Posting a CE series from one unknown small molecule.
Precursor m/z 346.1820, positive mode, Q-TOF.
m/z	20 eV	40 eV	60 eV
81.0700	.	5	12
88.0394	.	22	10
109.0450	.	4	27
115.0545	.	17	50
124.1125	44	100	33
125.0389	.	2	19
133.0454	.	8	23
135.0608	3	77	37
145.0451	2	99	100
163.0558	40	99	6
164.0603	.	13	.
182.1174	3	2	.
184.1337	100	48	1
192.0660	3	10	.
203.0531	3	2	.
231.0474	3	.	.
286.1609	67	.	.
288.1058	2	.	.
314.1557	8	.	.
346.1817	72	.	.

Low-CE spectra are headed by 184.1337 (C10H18NO2+); high-CE spectra are headed by 145.0451 (C10H6F+).
Adduct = [M+H]+
Formula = C20H24FNO3
Smiles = COC(=O)C1CC2CCCCC2N1C(=O)C1CC1c1ccc(F)cc1
